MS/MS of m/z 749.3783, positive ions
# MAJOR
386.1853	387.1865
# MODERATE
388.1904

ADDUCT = [2M+Na]+
FORMULA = C22H25N3O2
RDBE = 12
INSTRUMENT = Bruker timsTOF Pro 2
COLLISION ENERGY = 20 eV
CCS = 276.1
